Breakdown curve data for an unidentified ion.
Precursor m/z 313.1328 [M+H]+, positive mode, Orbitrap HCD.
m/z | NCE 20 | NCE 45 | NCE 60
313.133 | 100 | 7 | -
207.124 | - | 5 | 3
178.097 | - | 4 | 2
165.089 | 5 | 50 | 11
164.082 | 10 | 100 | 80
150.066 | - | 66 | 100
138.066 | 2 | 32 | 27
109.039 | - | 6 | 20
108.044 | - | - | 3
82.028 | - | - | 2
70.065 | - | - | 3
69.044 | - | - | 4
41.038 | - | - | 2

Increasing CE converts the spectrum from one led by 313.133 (C13H21N4O3S+) to one led by 150.066 (C7H8N3O+).
{"fragments": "165.089 C8H11N3O+, 164.082 C8H10N3O+, 150.066 C7H8N3O+, 138.066 C6H8N3O+, 109.039 C5H5N2O+", "formula": "C13H20N4O3S", "smiles": "COc1ccnc(N2CC(CN(C)S(=O)(=O)C3CC3)C2)n1"}
